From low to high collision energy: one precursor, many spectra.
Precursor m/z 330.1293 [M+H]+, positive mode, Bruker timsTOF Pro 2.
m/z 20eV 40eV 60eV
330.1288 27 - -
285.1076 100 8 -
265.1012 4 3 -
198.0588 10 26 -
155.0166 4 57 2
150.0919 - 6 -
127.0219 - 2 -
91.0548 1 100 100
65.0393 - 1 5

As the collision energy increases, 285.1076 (C13H18FN2O2S+) gives way to 91.0548 (C7H7+) as the dominant ion.
{"fragments": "285.1076 C13H18FN2O2S+; 198.0588 C9H12NO2S+; 155.0166 C7H7O2S+; 91.0548 C7H7+", "formula": "C14H20FN3O3S", "smiles": "FC1CC(C(N)=O)N(Cc2cccc(S(=O)(=O)N(C)C)c2)C1"}
